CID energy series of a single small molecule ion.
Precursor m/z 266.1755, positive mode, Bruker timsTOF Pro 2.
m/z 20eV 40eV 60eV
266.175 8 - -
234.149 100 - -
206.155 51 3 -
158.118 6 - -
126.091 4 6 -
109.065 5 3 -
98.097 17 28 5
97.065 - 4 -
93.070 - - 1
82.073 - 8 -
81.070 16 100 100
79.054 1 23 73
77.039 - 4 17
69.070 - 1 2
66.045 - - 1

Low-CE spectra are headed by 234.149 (C14H20NO2+); high-CE spectra are headed by 81.070 (C6H9+).
1. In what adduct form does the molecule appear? [M+H]+
2. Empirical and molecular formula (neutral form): C15H23NO3
3. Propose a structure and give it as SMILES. COC(=O)C1(CNC(=O)C2CC=CCC2)CCCC1
